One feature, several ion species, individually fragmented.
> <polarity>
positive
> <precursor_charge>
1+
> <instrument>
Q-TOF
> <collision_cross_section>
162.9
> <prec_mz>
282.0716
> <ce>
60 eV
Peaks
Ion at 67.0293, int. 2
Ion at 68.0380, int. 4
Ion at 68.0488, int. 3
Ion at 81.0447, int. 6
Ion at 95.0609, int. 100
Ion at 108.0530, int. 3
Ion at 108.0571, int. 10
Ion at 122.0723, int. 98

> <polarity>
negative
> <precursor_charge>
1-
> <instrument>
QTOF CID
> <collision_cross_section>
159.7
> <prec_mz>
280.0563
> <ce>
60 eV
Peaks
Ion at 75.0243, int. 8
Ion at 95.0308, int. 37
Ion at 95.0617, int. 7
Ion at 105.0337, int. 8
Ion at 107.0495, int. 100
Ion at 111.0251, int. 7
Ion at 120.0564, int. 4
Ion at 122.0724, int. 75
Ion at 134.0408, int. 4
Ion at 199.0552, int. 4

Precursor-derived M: 281.0643 from 282.0716 as [M+H]+, 281.0636 from 280.0563 as [M-H]-.
Q: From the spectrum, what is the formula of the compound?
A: C12H12FN3O2S
Q: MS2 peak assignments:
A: from the [M+H]+ precursor, 95.0609 C5H7N2+, 81.0447 C4H5N2+
Q: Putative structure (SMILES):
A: CCc1ncc(NS(=O)(=O)c2cccc(F)c2)cn1
Q: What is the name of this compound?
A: N-(2-ethylpyrimidin-5-yl)-3-fluorobenzene-1-sulfonamide
